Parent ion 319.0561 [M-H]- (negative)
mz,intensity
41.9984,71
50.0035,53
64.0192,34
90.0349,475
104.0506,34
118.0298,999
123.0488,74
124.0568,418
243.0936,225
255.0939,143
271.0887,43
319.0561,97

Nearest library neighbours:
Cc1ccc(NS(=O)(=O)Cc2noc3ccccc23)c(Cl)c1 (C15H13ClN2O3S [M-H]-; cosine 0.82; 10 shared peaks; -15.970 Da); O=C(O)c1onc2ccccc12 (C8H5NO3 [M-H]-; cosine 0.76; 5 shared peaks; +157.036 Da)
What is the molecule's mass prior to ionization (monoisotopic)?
320.0631
Which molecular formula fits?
C15H13FN2O3S
Determine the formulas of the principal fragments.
124.0568 C7H7FN-, 118.0298 C7H4NO-, 104.0506 C7H6N-, 90.0349 C6H4N-
Count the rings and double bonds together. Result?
10
Which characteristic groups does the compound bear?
aniline nitrogen; sulfonamide; benzene ring; aryl fluoride
Give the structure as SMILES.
Cc1ccc(NS(=O)(=O)Cc2noc3ccccc23)cc1F
Instrument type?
Orbitrap ID-X, MSn scans merged into one pseudo-MS2
Energy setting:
NCE 20/30/40/60 merged
